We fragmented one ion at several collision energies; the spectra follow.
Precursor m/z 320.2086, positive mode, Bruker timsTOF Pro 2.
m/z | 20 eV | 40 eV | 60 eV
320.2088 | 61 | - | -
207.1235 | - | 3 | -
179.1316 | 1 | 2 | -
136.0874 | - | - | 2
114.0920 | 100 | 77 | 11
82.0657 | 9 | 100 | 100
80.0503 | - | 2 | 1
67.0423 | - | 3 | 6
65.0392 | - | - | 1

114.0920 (C6H12NO+) is most intense at low collision energy but is overtaken by 82.0657 (C5H8N+) at high collision energy.
- So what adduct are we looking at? [M+H]+
- Formula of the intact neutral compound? C16H25N5O2
- Structural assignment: c1cc(N2CCN(C(=O)C3CC(OC)CN3C)CC2)nc(C)n1
